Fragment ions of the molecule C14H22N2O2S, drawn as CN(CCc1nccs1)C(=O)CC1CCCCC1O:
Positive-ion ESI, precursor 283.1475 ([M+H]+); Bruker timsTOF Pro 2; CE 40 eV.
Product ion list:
mz	67.055	77.039	79.054	81.070	95.086	97.102	100.022	105.070	112.022	112.113	123.081	143.064	154.123
INTENSITY	0.04	0.02	0.12	0.45	0.33	0.09	0.97	0.03	1.00	0.04	0.05	0.09	0.09
